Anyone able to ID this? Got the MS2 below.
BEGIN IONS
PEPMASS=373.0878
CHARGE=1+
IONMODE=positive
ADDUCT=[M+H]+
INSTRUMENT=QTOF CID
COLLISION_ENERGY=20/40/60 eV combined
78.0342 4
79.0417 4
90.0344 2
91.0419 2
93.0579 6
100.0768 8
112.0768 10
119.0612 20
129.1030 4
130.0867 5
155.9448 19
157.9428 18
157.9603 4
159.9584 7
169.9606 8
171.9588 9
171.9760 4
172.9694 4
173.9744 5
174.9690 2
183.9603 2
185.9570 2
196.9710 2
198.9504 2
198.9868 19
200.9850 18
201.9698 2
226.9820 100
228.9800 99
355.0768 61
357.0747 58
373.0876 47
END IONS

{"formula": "C14H21BrN4O3", "smiles": "C1CNC(CO)(CNC(=O)c2cc(Br)cnc2N(C)C)CO1"}
